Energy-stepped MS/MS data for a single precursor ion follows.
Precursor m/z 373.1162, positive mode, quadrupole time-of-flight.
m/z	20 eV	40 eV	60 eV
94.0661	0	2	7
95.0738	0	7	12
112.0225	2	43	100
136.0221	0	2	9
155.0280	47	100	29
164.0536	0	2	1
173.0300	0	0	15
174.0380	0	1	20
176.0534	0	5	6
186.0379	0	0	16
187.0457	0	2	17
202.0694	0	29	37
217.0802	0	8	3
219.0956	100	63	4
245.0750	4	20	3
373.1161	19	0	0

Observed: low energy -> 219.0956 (C12H15N2S+) base peak; high energy -> 112.0225 (C5H6NS+) base peak.
- Adduct: [M+H]+
- Neutral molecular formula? C18H20N4OS2
- SMILES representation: O=C(NCCc1nccs1)N1CCC(c2nc3ccccc3s2)CC1
